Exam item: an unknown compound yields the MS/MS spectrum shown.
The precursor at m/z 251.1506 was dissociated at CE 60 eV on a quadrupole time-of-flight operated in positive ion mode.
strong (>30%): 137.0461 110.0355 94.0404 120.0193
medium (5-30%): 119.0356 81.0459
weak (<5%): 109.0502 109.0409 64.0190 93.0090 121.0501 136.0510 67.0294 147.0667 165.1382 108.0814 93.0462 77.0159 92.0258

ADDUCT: [M+H]+
FRAGMENTS: 137.0461 C5H5N4O+, 120.0193 C5H2N3O+, 119.0356 C5H3N4+, 109.0502 C4H5N4+
FORMULA: C12H18N4O2
RDBE: 6
SMILES: CCn1ncc2c(=O)n(CCC(C)(C)O)cnc21
NAME: 1-ethyl-5-(3-hydroxy-3-methylbutyl)-1H,4H,5H-pyrazolo[3,4-d]pyrimidin-4-one
